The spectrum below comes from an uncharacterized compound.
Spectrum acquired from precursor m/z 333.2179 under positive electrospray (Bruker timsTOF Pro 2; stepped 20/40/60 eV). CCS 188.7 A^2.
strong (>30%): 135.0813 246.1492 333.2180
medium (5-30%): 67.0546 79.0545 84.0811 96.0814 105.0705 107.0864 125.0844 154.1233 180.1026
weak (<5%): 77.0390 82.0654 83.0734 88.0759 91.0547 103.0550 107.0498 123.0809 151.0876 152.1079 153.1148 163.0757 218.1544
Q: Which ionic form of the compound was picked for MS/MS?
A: [M+H]+
Q: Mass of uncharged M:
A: 332.2100
Q: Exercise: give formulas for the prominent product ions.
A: 246.1492 C15H20NO2+; 135.0813 C9H11O+; 125.0844 C7H11NO+; 105.0705 C8H9+; 96.0814 C6H10N+
Q: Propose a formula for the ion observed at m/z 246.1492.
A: C15H20NO2+
Q: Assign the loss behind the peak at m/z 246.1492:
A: C4H9NO
Q: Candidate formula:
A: C19H28N2O3
Q: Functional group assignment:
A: amide, alcohol, tertiary amine, benzene ring, pyrrolidine
Q: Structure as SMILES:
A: O=C(COc1ccc(CC)cc1)NC1CCCC1N1CCC(O)C1
